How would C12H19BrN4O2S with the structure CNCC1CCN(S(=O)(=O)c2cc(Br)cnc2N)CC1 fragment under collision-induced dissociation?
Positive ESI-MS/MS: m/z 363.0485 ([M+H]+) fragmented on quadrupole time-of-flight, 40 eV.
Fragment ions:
332.007 = 0.08 "C11H15BrN3O2S+"
170.956 = 0.50 "C5H4BrN2+"
98.098 = 1.00 "C6H12N+"
96.082 = 0.07 "C6H10N+"
92.038 = 0.06 "C5H4N2+"
85.090 = 0.04 "C5H11N+"
69.069 = 0.04 "C5H9+"
